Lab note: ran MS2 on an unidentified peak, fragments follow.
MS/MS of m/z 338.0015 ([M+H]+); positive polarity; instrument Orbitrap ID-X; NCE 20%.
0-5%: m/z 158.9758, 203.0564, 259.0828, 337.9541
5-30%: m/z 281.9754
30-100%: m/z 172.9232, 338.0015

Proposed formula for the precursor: C14H13BrNO4+. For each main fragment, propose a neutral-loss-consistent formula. 281.9754 C11H9BrNO3+, 259.0828 C14H13NO4+, 172.9232 C5H2BrO2+. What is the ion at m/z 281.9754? C11H9BrNO3+. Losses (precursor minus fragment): Br (a bromine radical) to 259.0828. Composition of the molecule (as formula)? C14H12BrNO4. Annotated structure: CCC(=O)Nc1ccc(OC(=O)c2ccc(Br)o2)cc1.
